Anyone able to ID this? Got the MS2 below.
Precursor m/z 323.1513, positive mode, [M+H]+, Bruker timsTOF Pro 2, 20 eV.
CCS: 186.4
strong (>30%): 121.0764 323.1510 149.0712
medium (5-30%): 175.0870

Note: [M+H]+ assumed; M = 323.1513 - 1.0073 = 322.1440 Da.
My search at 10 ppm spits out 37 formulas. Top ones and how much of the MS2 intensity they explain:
C15H19FN4O3 -0.3 ppm, 100%
C16H23N2O3P -1.9 ppm, 100%
C17H23ClN2O2 -2.4 ppm, 100%
C18H18N4O2 +3.3 ppm, 100%
Equal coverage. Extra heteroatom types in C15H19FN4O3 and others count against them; C18H18N4O2 stands (+3.3 ppm, RDBE 12).
Annotated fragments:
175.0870 C10H11N2O+, loss of C8H8N2O
149.0712 C8H9N2O+, loss of C10H10N2O
121.0764 C7H9N2+, loss of C11H10N2O2
Likely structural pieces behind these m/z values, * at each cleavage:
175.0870 *N1CC(Oc2ccc(C#N)cc2)C1
149.0712 *C(=O)C1CCCc2cn[nH]c21
121.0764 *C1CCCc2cn[nH]c21
The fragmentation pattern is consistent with N#Cc1ccc(OC2CN(C(=O)C3CCCc4cn[nH]c43)C2)cc1, formula C18H18N4O2.
